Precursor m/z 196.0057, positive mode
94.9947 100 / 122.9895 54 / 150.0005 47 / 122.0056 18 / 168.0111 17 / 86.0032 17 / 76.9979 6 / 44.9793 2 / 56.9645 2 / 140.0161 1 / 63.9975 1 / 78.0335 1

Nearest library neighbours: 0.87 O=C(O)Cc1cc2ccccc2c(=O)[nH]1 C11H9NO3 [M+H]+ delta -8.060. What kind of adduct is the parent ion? [M+H]+. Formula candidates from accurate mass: C6H7F2NS2 (-1.9 ppm), C5H3F2NO5 (+2.5 ppm), C8H5NO3S (-3.0 ppm). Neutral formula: C8H5NO3S. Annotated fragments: 168.0111 C7H6NO2S+, 150.0005 C7H4NOS+, 122.0056 C6H4NS+. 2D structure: O=C(O)c1cc2ccsc2c(=O)[nH]1. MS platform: Orbitrap ID-X. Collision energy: 60% (normalized).
